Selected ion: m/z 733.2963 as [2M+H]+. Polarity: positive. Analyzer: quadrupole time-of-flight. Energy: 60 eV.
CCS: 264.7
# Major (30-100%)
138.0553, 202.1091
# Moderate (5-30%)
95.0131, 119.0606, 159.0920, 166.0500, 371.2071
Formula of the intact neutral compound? C18H18N6O3. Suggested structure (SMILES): CC(NC(=O)c1ccco1)C(=O)Nc1cccc(-c2nnnn2C2CC2)c1.
